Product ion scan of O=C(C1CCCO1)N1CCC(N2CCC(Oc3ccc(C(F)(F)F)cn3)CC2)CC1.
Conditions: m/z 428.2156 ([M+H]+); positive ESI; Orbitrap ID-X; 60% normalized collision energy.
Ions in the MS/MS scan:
strong (>30%): 124.1117
medium (5-30%): 81.0695 44.0493 84.0804 71.0488
weak (<5%): 79.0539 55.0540
